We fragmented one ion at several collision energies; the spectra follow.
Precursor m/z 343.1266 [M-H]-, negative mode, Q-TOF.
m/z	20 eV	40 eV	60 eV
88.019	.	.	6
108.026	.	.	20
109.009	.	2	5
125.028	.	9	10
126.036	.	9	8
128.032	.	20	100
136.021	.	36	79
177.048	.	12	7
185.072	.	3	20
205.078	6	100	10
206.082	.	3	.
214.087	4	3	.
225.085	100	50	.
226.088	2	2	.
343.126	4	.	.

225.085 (C11H11F2N2O-) dominates at low energy and 128.032 (C6H4F2N-) at high energy.
{"fragments": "225.085 C11H11F2N2O-; 205.078 C11H10FN2O-; 185.072 C11H9N2O-; 136.021 C7H3FNO-; 128.032 C6H4F2N-; 108.026 C6H3FN-", "formula": "C19H18F2N2O2", "smiles": "O=C(Nc1cc(F)ccc1F)C1CCCN1C(=O)Cc1ccccc1"}
